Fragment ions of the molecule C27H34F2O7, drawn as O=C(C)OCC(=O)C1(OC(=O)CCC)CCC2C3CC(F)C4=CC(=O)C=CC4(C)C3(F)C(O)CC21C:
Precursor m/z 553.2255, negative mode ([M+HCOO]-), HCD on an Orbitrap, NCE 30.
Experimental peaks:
s above 30% of base peak | 44.9977 [CHO2-],59.0132 [C2H3O2-],87.0445 [C4H7O2-],357.1495
m 5-30% | 377.1559,399.1605
